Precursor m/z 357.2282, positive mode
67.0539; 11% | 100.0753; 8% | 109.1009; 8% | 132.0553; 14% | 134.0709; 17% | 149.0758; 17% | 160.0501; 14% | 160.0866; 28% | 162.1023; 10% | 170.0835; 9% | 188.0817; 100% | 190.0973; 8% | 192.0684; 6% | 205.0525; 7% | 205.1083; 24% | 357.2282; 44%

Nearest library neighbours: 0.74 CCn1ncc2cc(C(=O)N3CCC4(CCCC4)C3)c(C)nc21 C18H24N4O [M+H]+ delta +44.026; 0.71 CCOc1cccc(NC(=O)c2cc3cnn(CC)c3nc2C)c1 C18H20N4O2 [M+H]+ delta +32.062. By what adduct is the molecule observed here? [M+H]+. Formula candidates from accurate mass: C16H33FO7 (-0.3 ppm), C20H28N4O2 (-0.8 ppm), C17H32ClF3N2 (+0.9 ppm), C14H34Cl2N6 (-3.6 ppm), C13H33FN6S2 (+4.8 ppm); 18 CHNOPSFCl formulas within 5 ppm. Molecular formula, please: C20H28N4O2. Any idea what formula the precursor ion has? C20H29N4O2+. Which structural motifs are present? amide; pyridine; pyrazole. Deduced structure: CCn1ncc2cc(C(=O)NC3CCC4(CCOCC4)CC3)c(C)nc21. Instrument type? Orbitrap ID-X. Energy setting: stepped or merged NCE 20/45/60.
